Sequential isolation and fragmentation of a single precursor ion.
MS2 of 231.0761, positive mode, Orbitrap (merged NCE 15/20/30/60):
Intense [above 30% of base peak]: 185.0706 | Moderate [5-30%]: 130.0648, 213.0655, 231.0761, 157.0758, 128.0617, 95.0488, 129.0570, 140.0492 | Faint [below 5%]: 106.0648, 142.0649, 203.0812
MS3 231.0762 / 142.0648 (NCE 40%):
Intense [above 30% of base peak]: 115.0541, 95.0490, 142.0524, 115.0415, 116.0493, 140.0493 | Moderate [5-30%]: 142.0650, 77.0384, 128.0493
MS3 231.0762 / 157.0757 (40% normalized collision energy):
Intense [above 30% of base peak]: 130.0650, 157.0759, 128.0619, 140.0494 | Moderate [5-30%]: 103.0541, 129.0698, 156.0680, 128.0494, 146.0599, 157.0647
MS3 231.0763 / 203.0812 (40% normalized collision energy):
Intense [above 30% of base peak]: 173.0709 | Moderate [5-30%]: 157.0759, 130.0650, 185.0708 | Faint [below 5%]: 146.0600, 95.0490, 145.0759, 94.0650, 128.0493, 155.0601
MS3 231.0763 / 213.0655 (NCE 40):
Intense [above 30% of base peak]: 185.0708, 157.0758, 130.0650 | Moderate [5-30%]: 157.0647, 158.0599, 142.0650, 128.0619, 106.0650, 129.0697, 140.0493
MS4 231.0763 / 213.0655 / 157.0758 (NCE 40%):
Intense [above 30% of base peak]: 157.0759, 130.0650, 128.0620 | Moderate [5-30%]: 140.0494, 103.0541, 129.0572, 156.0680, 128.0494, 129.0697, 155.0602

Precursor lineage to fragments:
C12H11N2O3+, minus C2H2O3 gives C10H9N2+
C12H11N2O3+, minus CO gives C11H11N2O2+
C12H11N2O3+, minus H2O gives C12H9N2O2+, minus C2O2 gives C10H9N2+
adduct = [M+H]+
formula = C12H10N2O3
smiles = c1cccc(-c2ccc(=O)n(CC(=O)O)n2)c1
